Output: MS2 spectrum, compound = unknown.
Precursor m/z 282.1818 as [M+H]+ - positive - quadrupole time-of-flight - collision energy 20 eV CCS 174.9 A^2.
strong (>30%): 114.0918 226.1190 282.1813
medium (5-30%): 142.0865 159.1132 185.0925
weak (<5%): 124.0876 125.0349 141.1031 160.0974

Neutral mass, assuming [M+H]+: 282.1818 - 1.0073 = 281.1745 Da.
Formula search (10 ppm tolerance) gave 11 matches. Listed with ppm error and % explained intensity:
C11H24FN3O4 -2.0 ppm, 66%
C14H23N3O3 +2.1 ppm, 100%
C9H24ClN7O +5.1 ppm, 81%
C8H24N7O2P +5.7 ppm, 88%
Chosen: C14H23N3O3. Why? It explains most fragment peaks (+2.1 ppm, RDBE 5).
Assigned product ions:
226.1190 C10H16N3O3+, loss of butene (C4H8)
159.1132 C7H15N2O2+, loss of C7H9NO
142.0865 C7H12NO2+, loss of C7H12N2O
124.0876 C6H10N3+, loss of C8H14O3
114.0918 C6H12NO+, loss of C8H12N2O2
Fragment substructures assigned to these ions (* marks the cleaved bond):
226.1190 *c1cc(NC(=O)CN2CCOCC2C)on1
159.1132 *NC(=O)CN1CCOCC1C
142.0865 *C(=O)CN1CCOCC1C
114.0918 *CN1CCOCC1C
The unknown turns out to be N-(3-tert-butyl-1,2-oxazol-5-yl)-2-(3-methylmorpholin-4-yl)acetamide; its formula is C14H23N3O3 and its SMILES is CC1COCCN1CC(=O)Nc1cc(C(C)(C)C)no1.
